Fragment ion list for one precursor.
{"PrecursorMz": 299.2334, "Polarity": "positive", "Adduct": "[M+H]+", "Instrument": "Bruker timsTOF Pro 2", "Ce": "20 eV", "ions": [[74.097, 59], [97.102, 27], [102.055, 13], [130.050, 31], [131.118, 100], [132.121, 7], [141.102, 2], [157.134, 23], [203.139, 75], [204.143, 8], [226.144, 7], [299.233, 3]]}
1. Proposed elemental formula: C16H30N2O3
2. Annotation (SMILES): CC(C)CNC(=O)CNC(=O)C(C)OC1CCCC(C)C1
